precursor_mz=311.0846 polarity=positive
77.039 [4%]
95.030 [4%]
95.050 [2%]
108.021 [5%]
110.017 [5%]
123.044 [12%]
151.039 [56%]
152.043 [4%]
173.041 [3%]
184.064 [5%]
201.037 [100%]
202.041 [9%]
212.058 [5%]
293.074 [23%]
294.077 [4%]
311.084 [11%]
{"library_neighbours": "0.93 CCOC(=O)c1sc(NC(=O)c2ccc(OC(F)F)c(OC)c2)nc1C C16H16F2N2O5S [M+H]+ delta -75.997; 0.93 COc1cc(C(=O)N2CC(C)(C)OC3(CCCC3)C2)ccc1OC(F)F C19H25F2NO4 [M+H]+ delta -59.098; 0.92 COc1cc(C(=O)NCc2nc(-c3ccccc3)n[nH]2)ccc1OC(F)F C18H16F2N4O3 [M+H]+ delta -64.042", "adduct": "[M+H]+", "neutral_mass": "310.0765", "formula": "C14H12F2N2O4", "precursor_ion": "C14H13F2N2O4+", "fragments": "293.074 C14H11F2N2O3+, 201.037 C9H7F2O3+, 151.039 C8H7O3+", "groups": "amide, methoxy, benzene ring, pyridine", "smiles": "COc1cc(C(=O)Nc2cnccc2O)ccc1OC(F)F", "instrument": "Bruker timsTOF Pro 2", "collision_energy": "20/40/60 eV combined", "ccs": "173.4"}
